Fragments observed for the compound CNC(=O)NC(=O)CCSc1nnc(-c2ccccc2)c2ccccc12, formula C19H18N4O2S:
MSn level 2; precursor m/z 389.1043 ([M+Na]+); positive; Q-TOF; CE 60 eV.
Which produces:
          m/z    intensidad    asignación
=========================================
     239.0656           100    C14H11N2S+
     205.0768            20
     146.0067             9       C8H4NS+
     207.0913             9
     218.0846             3
     129.0440             2
     239.1054             2
